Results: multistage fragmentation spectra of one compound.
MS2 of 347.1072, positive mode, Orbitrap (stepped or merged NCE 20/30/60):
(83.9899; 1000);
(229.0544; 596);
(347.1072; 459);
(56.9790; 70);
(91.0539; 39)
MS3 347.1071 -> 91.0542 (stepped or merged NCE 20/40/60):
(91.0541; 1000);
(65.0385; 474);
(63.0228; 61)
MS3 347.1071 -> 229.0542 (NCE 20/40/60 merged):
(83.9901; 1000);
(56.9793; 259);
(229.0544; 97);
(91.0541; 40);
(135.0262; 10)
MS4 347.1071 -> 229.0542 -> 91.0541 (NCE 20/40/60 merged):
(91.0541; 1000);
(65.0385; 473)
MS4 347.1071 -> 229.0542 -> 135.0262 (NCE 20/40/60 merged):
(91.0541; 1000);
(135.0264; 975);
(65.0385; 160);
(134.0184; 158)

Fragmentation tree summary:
C18H15N6S+ -(C11H8N6S)-> C7H7+
C18H15N6S+ -(C7H6N2)-> C11H9N4S+ -(C4H2N4S)-> C7H7+
1. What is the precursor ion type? [M+H]+
2. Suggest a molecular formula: C18H14N6S
3. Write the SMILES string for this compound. c1ccc(Cc2nn3c(Cn4cnc5ccccc54)nnc3s2)cc1
